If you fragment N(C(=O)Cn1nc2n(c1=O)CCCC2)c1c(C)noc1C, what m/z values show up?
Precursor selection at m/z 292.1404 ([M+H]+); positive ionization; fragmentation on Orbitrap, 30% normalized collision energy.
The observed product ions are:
82.065 5
140.082 6
152.082 100
153.066 3
